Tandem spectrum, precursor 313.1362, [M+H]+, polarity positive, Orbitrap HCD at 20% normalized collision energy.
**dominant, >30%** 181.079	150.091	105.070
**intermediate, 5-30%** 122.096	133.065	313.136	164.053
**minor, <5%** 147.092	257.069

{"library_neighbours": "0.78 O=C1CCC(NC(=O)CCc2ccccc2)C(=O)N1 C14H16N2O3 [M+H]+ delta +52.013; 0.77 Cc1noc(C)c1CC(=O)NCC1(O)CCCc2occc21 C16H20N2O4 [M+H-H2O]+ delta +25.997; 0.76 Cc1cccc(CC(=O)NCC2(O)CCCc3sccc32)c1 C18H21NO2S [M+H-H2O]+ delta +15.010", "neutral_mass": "312.1296", "formula": "C18H20N2OS", "smiles": "Cc1cccc(NC(S)=NC(=O)CCc2ccccc2)c1C"}
